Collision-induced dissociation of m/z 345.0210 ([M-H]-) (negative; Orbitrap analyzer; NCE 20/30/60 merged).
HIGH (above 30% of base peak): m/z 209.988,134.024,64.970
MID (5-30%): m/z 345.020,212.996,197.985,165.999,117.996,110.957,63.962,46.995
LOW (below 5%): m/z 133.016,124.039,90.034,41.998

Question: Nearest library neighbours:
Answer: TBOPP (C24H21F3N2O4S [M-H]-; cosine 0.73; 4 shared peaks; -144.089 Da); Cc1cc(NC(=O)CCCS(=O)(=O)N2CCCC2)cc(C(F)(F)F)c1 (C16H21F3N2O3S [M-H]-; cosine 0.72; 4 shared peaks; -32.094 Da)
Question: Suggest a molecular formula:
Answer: C12H14N2O6S2
Question: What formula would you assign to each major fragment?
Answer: 209.988 C5H8NO4S2-, 197.985 C7H4NO4S-, 165.999 C4H8NO2S2-, 134.024 C7H4NO2-, 64.970 HO2S-
Question: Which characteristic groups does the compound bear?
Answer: carboxylic acid; sulfonamide; thioether; benzene ring
Question: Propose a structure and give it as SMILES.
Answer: CSCCC(NS(=O)(=O)c1ccc2[nH]c(=O)oc2c1)C(=O)O
